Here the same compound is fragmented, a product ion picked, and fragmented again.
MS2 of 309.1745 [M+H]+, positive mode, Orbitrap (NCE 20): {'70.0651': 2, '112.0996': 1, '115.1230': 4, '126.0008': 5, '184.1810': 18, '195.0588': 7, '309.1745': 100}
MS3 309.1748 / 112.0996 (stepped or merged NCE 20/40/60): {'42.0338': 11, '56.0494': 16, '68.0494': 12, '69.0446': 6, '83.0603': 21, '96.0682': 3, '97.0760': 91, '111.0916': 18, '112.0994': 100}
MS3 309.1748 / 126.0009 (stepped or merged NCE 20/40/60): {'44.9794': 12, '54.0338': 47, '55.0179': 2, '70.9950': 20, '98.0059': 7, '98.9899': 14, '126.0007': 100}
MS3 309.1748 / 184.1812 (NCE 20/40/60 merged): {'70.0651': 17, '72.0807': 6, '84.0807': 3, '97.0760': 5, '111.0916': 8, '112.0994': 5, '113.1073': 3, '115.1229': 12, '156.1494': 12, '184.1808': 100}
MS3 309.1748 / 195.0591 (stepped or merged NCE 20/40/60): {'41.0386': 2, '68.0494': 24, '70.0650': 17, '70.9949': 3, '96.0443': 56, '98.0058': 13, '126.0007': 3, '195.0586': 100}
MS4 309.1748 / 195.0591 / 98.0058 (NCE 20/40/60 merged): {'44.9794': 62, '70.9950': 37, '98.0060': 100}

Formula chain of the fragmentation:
C15H25N4OS+, minus C9H13N2OS gives C6H12N2+
C15H25N4OS+, minus C10H21N3 gives C5H4NOS+
C15H25N4OS+, minus C5H3NOS gives C10H22N3+
C15H25N4OS+, minus C6H14N2 gives C9H11N2OS+, minus C5H7NO gives C4H4NS+
What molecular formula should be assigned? C15H24N4OS. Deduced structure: CCN1CCN(C2CCN(C(=O)Cc3cncs3)C2)CC1.
